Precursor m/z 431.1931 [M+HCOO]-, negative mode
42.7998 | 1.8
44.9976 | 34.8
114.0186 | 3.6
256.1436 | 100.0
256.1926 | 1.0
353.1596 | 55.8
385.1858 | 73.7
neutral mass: 386.1954
candidate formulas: C18H34ClF2O2P (-1.0 ppm), C20H26N4O4 (-1.3 ppm), C19H34Cl2F2O (-1.5 ppm), C21H27FN4S (+2.2 ppm); 37 CHNOPSFCl formulas within 5 ppm
formula: C20H26N4O4
fragments: 44.9976 CHO2-
smiles: C1CN(C(=O)CCc2c[nH]c3ccccc23)CCN1C(=O)NC(C)C(=O)OC
instrument: Orbitrap ID-X
collision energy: 15% (normalized)
